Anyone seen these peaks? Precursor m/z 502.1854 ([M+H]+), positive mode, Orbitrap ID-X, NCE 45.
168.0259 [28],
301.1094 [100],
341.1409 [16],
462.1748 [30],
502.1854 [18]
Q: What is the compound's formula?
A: C28H22F3N5O
Q: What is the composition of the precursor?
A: C28H23F3N5O+
Q: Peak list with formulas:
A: 341.1409 C21H17N4O+; 301.1094 C18H13N4O+; 168.0259 C8H4F2NO+
Q: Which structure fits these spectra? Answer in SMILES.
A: Cc1ccc(C(=O)Nc2cccc(C(F)(F)F)c2)cc1-c1ccc2c(-c3cnn(C4CC4)c3)n[nH]c2c1
Q: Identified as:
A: FGFR1/DDR2 inhibitor 1
